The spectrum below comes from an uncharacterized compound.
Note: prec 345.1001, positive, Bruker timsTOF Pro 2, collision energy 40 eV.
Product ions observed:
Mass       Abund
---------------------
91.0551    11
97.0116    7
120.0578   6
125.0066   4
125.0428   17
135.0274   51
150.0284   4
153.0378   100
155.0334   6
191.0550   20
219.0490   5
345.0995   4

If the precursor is [M+H]+, then M = 345.1001 - 1.0073 = 344.0928 Da.
Got 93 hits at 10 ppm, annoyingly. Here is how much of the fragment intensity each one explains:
C11H16F4N4O2S -0.5 ppm, 100%
C14H15F3N4OS +2.8 ppm, 100%
C12H12N10OS +3.5 ppm, 100%
C16H16N4O3S -4.3 ppm, 100%
Fragments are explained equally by C14H15F3N4OS and C12H12N10OS; identified formula C14H15F3N4OS (+2.8 ppm, RDBE 8).
The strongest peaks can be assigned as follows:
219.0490 C7H6F3N4O+, loss of C7H10S
191.0550 C6H6F3N4+, loss of C8H10OS
150.0284 C4H3F3N3+, loss of C10H13NOS
On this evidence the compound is 7-[3-(propan-2-yl)thiophene-2-carbonyl]-3-(trifluoromethyl)-5H,6H,7H,8H-[1,2,4]triazolo[4,3-a]pyrazine (C14H15F3N4OS), SMILES CC(C)c1ccsc1C(=O)N1CCn2c(nnc2C(F)(F)F)C1.
